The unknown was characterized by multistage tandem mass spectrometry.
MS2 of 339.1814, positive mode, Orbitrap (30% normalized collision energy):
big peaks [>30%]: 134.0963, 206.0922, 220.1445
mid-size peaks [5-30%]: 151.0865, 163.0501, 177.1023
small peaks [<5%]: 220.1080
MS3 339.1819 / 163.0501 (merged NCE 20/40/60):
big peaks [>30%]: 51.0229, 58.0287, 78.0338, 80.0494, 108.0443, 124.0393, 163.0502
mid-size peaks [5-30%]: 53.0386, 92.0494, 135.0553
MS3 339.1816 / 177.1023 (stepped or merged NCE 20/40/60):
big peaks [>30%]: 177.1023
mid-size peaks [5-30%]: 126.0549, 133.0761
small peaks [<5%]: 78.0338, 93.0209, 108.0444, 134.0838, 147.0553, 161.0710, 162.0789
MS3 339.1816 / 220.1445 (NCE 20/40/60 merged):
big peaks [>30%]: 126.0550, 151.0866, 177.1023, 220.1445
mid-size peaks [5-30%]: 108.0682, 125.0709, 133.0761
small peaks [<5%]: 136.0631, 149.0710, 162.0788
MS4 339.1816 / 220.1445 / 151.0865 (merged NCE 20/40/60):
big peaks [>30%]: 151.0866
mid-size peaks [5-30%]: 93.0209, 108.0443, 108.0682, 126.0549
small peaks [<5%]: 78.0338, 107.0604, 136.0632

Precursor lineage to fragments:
C19H23N4O2+, minus C11H16N2 gives C8H7N2O2+
C19H23N4O2+, minus C9H10N2O gives C10H13N2O+
Adduct	[M+H]+
Formula	C19H22N4O2
Smiles	CNC(=O)c1ccc(C(=O)N2CCN(C)CC2c2ccccc2)cn1
